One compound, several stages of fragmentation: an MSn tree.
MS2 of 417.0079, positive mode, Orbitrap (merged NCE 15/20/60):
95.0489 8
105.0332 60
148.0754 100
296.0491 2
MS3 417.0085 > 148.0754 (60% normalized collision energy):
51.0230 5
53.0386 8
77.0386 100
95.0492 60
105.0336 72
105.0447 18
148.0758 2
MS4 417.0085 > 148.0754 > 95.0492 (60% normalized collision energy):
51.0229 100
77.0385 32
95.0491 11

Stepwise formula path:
C16H15Cl2N2O5S+ -(C7H5Cl2NO4S)-> C9H10NO+ -(C3H3N)-> C6H7O+
Adduct: [M+H]+
Formula: C16H14Cl2N2O5S
Smiles: NS(=O)(=O)c1cc(C(=O)OCCNC(=O)c2ccccc2)c(Cl)cc1Cl
